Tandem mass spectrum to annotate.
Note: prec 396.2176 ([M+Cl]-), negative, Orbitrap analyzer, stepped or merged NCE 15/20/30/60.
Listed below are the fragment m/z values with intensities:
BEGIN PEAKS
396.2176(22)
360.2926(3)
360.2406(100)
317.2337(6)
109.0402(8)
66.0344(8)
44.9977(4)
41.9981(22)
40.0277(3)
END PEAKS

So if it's [M+Cl]-, the molecule itself is 396.2176 - 34.9694 = 361.2482 Da.
8 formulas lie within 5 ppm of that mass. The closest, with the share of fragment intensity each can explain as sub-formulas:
C19H31N5O2 +1.2 ppm, 96%
C16H32FN5O3 -2.0 ppm, 91%
C17H36N3O3P -3.4 ppm, 87%
Fragment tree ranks C19H31N5O2 first (+1.2 ppm, RDBE 7).
Formulas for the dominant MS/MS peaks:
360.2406 C19H30N5O2-, loss of hydrogen chloride (ClH)
317.2337 C18H29N4O-, loss of CH2ClNO
109.0402 C5H5N2O-, loss of C14H26ClN3O
66.0344 C4H4N-, loss of C15H27ClN4O2
41.9981 CNO-, loss of C18H31ClN4O; cyanate
Proposed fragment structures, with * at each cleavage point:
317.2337 *c1ccc(C(=O)NCCC2CCN(C3CCN(C)CC3)CC2)[nH]1
109.0402 *c1ccc(C(N)=O)[nH]1
66.0344 *c1ccc(*)[nH]1
Result: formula C19H31N5O2, SMILES CN1CCC(N2CCC(CCNC(=O)c3ccc(C(N)=O)[nH]3)CC2)CC1
Some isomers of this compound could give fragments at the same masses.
